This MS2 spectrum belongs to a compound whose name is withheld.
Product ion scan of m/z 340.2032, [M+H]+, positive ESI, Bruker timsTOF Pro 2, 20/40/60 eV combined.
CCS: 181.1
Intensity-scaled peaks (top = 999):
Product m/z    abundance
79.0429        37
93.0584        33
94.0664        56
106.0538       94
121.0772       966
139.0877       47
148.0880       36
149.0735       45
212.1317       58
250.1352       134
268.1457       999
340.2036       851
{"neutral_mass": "339.1947", "precursor_ion": "C20H26N3O2+", "fragments": "268.1457 C16H18N3O+, 250.1352 C16H16N3+, 212.1317 C14H16N2+, 121.0772 C7H9N2+, 106.0538 C6H6N2+", "formula": "C20H25N3O2", "rdbe": "10", "groups": "amide, benzene ring, pyridine, morpholine", "smiles": "n1ccc(N(C)C)cc1C(=O)N1CC(c2ccccc2)OCC1(C)C"}
